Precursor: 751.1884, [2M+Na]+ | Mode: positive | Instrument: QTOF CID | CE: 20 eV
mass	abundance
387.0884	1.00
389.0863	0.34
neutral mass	364.0990
formula	C18H18ClFN2O3
